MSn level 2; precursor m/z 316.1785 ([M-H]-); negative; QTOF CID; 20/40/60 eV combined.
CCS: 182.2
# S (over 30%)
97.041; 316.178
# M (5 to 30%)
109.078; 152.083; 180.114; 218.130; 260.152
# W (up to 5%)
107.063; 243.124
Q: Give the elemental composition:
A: C16H23N5O2
Q: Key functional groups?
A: amide, piperidine, imidazole
Q: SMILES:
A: CCc1nc(C2CCCN(C(=O)c3c[nH]c(C(C)C)n3)C2)no1
